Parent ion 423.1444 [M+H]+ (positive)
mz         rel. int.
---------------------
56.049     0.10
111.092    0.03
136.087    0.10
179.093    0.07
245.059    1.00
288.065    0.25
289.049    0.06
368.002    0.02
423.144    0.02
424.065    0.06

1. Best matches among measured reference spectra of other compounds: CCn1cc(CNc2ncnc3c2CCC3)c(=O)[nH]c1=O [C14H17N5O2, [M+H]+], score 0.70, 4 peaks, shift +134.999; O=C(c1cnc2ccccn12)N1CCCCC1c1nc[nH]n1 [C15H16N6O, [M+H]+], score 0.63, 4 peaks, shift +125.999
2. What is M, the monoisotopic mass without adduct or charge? 422.1370
3. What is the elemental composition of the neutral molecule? C20H19ClN8O
4. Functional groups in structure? amide; benzene ring; pyrazole; pyrimidine; aryl chloride
5. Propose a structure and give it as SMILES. Cc1nn(C)c(C)c1C=NNC(=O)c1nc2nc(-c3ccc(Cl)cc3)cc(C)n2n1
6. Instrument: Orbitrap ID-X
7. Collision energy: 30% (normalized)
